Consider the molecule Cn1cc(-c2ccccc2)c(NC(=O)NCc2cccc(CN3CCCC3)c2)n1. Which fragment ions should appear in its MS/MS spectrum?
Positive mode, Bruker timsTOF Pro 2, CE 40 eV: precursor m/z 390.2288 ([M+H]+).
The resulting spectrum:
105.071 56
120.082 23
146.061 16
191.155 14
276.151 26
301.126 18
302.130 100
319.157 23
CCS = 196.1
